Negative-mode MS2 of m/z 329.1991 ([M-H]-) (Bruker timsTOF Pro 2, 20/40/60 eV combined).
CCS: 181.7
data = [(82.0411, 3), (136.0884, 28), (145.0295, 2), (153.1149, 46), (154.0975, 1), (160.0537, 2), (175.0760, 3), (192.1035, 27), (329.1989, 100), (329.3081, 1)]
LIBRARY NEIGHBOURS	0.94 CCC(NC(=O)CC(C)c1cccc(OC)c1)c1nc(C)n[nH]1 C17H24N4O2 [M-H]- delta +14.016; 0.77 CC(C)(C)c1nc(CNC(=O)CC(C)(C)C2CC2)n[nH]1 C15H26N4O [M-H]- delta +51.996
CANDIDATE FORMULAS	C18H26N4O2 (+2.4 ppm), C16H31N2O3P (-2.6 ppm), C23H26N2 (-9.8 ppm); 20 CHNOPSFCl formulas within 10 ppm
FORMULA	C18H26N4O2
SMILES	COc1cccc(C(C)CC(=O)NC(c2nnc(C)[nH]2)C(C)C)c1
